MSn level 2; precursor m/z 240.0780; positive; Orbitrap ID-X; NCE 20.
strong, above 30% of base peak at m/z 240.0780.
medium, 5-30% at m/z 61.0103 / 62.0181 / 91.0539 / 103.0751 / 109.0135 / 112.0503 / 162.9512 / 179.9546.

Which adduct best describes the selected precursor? [M+H-H2O]+
Formula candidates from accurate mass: C10H12FN3O4 (+0.4 ppm), C12H16ClNO3 (-2.3 ppm), C7H13F2N3O5 (-4.0 ppm); 10 CHNOPSFCl formulas within 5 ppm
So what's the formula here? C10H12FN3O4
Functional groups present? alcohol, pyrimidine
Tentative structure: Nc1ccn(C2C(F)=C(CO)C(O)C2O)c(=O)n1
